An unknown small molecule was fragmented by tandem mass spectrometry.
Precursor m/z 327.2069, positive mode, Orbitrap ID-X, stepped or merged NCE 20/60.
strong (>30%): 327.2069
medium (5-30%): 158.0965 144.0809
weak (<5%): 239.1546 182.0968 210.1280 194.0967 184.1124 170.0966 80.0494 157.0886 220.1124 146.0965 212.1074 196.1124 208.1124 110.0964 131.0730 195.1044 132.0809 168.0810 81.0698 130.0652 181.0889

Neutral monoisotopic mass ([M+H]+): 327.2069 - 1.0073 = 326.1996 Da
There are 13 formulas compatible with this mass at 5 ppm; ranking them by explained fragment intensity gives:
C20H26N2O2 +0.6 ppm, 97%
C13H26N8S -1.5 ppm, 52%
C10H24F2N8O2 +1.8 ppm, 52%
The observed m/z 239.1546 matches C16H19N2+, which is contained in C20H26N2O2 and absent from C13H26N8S.
Selected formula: C20H26N2O2 (error +0.6 ppm, RDBE 9).
Explaining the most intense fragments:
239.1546 C16H19N2+, loss of C4H8O2
210.1280 C15H16N+, loss of C5H11NO2
182.0968 C13H12N+, loss of C7H15NO2
158.0965 C11H12N+, loss of C9H15NO2
144.0809 C10H10N+, loss of C10H17NO2
Compound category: Alkaloids and derivatives / Ajmaline-sarpagine alkaloids
Reported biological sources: Rauvolfia serpentina, Rauvolfia volkensii, among others
The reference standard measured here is Aritmina, C20H26N2O2, CCC1C2CC3C4N(C)c5ccccc5C45CC(C2C5O)N3C1O.
